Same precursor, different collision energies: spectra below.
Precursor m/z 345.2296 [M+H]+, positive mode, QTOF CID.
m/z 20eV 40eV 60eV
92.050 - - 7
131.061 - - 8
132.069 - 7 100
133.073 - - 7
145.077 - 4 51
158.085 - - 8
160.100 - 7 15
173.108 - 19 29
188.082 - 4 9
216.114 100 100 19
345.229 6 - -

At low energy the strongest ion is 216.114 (C12H14N3O+), but at high energy 132.069 (C8H8N2+) outgrows it.
Assign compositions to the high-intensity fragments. 216.114 C12H14N3O+; 173.108 C11H13N2+; 160.100 C10H12N2+; 145.077 C9H9N2+; 132.069 C8H8N2+. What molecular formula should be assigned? C19H28N4O2. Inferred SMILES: CCn1c(CCNC(=O)N2CCOC(C)(CC)C2)nc2ccccc21.
